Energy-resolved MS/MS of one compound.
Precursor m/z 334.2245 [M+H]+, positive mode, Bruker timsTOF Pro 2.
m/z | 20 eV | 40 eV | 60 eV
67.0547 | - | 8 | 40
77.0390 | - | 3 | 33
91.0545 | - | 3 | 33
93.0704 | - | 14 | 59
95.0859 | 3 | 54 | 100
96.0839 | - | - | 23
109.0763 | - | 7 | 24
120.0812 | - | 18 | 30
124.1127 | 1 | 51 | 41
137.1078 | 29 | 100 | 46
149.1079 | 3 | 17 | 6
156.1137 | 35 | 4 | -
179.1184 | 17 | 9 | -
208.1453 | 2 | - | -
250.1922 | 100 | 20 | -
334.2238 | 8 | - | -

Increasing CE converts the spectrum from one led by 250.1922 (C14H24N3O+) to one led by 95.0859 (C7H11+).
Which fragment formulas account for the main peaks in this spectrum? 250.1922 C14H24N3O+, 179.1184 C10H15N2O+, 156.1137 C7H14N3O+, 149.1079 C9H13N2+, 137.1078 C8H13N2+, 124.1127 C8H14N+, 109.0763 C6H9N2+, 95.0859 C7H11+. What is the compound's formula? C17H27N5O2. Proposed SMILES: Cc1nc(C2(NCc3noc(C(C)(C)C)n3)CCCCCC2)no1.
